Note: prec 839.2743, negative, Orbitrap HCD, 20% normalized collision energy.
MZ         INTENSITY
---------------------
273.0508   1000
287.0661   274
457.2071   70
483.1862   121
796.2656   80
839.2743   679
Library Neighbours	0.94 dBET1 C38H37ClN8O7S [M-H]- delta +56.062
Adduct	[M-H]-
Formula	C42H45ClN8O7S
Precursor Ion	C42H44ClN8O7S-
Name	dBET6
Smiles	O=C1c2c(OCC(=O)NCCCCCCCCNC(=O)CC3N=C(c4ccc(Cl)cc4)c4c(sc(C)c4C)-n4c(C)nnc43)cccc2C(=O)N1C1CCC(=O)NC1=O
